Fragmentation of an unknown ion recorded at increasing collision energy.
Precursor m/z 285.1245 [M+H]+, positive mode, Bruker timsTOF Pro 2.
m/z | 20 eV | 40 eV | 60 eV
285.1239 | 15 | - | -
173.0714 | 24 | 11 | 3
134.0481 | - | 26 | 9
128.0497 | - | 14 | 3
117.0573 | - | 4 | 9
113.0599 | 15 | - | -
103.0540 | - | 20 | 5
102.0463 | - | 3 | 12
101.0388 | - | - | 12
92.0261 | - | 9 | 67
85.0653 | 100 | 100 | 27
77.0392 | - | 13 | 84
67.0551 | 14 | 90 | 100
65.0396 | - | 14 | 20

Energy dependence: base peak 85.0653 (C5H9O+) at low CE -> 67.0551 (C5H7+) at high CE.
{"fragments": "173.0714 C10H9N2O+; 134.0481 C7H6N2O+; 103.0540 C8H7+; 102.0463 C8H6+; 101.0388 C8H5+; 92.0261 C6H4O+; 85.0653 C5H9O+; 77.0392 C6H5+", "formula": "C16H16N2O3", "smiles": "c1(OCC#C)cccc(-c2noc(C3CCOCC3)n2)c1", "name": "5-(oxan-4-yl)-3-[3-(prop-2-yn-1-yloxy)phenyl]-1,2,4-oxadiazole"}
